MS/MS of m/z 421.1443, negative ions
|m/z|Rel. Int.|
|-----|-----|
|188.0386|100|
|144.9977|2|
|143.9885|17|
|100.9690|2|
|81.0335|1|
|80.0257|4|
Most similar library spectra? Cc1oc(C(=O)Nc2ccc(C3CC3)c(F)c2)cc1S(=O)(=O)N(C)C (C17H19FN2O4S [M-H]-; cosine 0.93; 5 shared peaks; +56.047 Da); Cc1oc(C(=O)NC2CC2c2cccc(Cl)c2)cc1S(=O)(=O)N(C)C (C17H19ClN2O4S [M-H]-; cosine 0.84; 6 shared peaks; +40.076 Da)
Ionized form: [M+HCOO]-
Monoisotopic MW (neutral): 376.1457
Formula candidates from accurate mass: C19H24N2O4S (+1.1 ppm), C12H21F5N6S (-2.0 ppm), C11H24Cl2F2N8 (-2.1 ppm), C12H25FN2O10 (-8.6 ppm); 109 CHNOPSFCl formulas within 10 ppm
Composition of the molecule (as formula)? C19H24N2O4S
Calc. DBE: 9
Elucidated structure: Cc1oc(C(=O)NCC2(c3ccccc3)CCC2)cc1S(=O)(=O)N(C)C
Instrument: Bruker timsTOF Pro 2
Energy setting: 40 eV
Collision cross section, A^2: 213.4
